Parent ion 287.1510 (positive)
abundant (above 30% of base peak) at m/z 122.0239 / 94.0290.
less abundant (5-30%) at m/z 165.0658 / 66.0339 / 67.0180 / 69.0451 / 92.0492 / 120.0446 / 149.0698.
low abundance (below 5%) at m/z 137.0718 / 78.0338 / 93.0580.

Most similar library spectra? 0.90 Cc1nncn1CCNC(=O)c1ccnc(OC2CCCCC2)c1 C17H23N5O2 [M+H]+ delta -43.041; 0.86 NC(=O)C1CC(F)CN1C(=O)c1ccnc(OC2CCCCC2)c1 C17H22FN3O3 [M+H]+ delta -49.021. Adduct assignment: [M+H]+. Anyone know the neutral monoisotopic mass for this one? 286.1430. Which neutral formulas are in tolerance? C8H18N10S (+0.2 ppm), C15H18N4O2 (+2.6 ppm), C12H24F2O3S (+8.0 ppm); 22 CHNOPSFCl formulas within 10 ppm. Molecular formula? C15H18N4O2. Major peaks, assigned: 165.0658 C8H9N2O2+, 122.0239 C6H4NO2+, 94.0290 C5H4NO+. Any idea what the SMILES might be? O=C(NCCn1ccnc1)c1ccnc(OC2CCC2)c1. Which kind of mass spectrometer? Bruker timsTOF Pro 2. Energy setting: 60 eV. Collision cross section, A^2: 178.5.
